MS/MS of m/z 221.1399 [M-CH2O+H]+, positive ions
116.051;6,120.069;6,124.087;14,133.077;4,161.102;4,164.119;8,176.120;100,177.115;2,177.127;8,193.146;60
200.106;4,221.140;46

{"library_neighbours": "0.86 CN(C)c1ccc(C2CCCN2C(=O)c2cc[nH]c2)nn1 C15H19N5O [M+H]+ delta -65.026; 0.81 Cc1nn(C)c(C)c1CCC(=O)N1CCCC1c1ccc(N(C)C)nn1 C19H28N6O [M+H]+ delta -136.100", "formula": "C12H18N4O2", "fragments": "193.146 C10H17N4+; 177.127 C10H15N3+; 176.120 C10H14N3+; 164.119 C9H14N3+; 133.077 C8H9N2+; 124.087 C6H10N3+; 120.069 C7H8N2+; 116.051 C8H6N+", "smiles": "CN(C)c1ccc(C2CCCN2C(=O)CO)nn1", "instrument": "Bruker timsTOF Pro 2", "collision_energy": "20 eV", "ccs": "146.8"}
